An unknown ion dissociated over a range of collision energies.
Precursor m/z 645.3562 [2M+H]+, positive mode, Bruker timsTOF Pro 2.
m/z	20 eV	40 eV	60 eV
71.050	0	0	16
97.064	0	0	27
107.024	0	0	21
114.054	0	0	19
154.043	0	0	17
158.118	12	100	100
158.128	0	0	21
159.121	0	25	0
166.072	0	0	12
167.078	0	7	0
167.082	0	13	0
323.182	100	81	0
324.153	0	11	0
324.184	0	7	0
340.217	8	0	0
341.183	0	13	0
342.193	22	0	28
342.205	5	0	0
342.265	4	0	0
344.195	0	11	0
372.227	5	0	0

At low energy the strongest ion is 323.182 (C14H23N6O3+), but at high energy 158.118 (C8H16NO2+) outgrows it.
Peak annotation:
323.182 C14H23N6O3+, 167.082 C8H11N2O2+, 166.072 C6H8N5O+, 158.118 C8H16NO2+, 114.054 C5H8NO2+, 107.024 C5H3N2O+, 97.064 C6H9O+, 71.050 C4H7O+
Suggest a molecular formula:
C14H22N6O3
Suggested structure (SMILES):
O=C(NCc1nnnn1C1CC1)N1CCOC(C2CCCO2)C1
